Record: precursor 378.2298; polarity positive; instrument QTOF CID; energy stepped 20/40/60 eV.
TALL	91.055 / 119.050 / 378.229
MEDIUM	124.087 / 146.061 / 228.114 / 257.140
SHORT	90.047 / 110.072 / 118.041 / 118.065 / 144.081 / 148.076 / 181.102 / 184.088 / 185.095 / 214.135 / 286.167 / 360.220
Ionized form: [M+H]+. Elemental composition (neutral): C22H27N5O. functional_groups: amide, tertiary amine, benzene ring. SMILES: c1nnc(C(C)CNC(=O)c2cccc(CN(C)Cc3ccccc3)c2)n1C. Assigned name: 3-{[benzyl(methyl)amino]methyl}-N-[2-(4-methyl-4H-1,2,4-triazol-3-yl)propyl]benzamide.
